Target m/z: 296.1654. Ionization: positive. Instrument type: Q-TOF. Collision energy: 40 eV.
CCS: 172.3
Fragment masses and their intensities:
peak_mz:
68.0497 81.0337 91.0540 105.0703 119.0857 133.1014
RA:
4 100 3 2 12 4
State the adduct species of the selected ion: [M+H]+
Which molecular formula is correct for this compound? C19H21NO2
Structure, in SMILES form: c1cc(CCC(=O)N(CC#C)Cc2ccco2)ccc1CC
